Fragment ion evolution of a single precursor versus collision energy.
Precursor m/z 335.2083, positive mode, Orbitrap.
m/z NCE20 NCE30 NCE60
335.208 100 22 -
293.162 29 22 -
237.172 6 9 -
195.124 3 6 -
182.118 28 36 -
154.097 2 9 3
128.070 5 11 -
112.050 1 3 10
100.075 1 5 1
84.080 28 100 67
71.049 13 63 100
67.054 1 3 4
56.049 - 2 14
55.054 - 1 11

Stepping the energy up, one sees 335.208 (C17H27N4O3+) lose its lead to 71.049 (C4H7O+).
Question: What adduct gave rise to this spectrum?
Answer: [M+H]+
Question: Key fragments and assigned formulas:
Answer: 293.162 C14H21N4O3+, 182.118 C10H16NO2+, 128.070 C6H10NO2+, 112.050 C4H6N3O+, 84.080 C5H10N+, 71.049 C4H7O+, 56.049 C3H6N+, 55.054 C4H7+
Question: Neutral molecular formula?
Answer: C17H26N4O3
Question: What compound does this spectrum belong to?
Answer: N-[1-(OXOLANE-2-CARBONYL)PIPERIDIN-4-YL]-3-PROPOXYPYRAZIN-2-AMINE
Question: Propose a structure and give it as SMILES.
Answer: CCCOc1nccnc1NC1CCN(C(=O)C2CCCO2)CC1
